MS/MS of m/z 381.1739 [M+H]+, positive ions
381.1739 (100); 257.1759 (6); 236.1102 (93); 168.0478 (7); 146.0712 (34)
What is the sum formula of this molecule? C21H24N4OS. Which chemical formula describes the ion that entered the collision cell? C21H25N4OS+. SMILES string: O=C(Cc1cccs1)N(CCn1ccc(-c2ccncc2)n1)C1CCCC1. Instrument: Orbitrap ID-X. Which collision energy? NCE 20%.
